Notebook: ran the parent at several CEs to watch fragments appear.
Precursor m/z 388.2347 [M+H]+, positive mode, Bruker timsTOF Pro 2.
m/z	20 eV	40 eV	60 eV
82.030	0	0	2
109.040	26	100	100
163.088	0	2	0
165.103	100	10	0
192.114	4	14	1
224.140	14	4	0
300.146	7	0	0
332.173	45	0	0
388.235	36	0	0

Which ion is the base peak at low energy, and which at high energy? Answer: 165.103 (C9H13N2O+) and 109.040 (C5H5N2O+), respectively.
Formula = C20H29N5O3
Smiles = COC1(c2nc(C3CC3)no2)CCN(C(=O)c2cn(C(C)(C)C)nc2C)CC1
